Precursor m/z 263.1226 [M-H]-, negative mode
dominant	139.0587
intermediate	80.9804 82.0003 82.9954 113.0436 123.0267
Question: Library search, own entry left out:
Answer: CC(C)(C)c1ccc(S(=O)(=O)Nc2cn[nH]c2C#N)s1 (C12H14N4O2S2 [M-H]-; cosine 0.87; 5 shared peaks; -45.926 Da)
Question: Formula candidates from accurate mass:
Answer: C14H20N2OS (+0.9 ppm), C11H18F2N2O3 (+5.0 ppm), C19H17F (-5.9 ppm); 16 CHNOPSFCl formulas within 10 ppm
Question: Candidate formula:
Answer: C14H20N2OS
Question: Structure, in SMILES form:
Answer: CCC(CC#N)NC(=O)c1ccc(C(C)(C)C)s1
Question: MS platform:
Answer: Bruker timsTOF Pro 2
Question: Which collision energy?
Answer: 60 eV
Question: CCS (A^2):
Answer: 170.5
